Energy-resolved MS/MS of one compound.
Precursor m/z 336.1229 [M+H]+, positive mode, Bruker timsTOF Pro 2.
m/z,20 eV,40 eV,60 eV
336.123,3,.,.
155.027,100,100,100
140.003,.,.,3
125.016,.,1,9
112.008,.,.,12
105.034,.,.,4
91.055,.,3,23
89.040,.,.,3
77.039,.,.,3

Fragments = 155.027 C8H8ClO+, 112.008 C6H5Cl+, 91.055 C7H7+
Formula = C15H18ClN5O2
Smiles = COc1ccc(CN2CCC(n3cc(C(N)=O)nn3)C2)c(Cl)c1
Name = 1-{1-[(2-chloro-4-methoxyphenyl)methyl]pyrrolidin-3-yl}-1H-1,2,3-triazole-4-carboxamide
